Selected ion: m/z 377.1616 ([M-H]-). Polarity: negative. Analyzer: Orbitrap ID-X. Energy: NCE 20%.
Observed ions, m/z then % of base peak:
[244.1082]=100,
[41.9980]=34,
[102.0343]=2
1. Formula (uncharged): C21H22N4O3
2. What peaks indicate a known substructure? 41.9980 = cyanate
3. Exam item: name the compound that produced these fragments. Finerenone
4. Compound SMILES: CCOc1ncc(C)c2c1C(c1ccc(C#N)cc1OC)C(C(N)=O)=C(C)N2
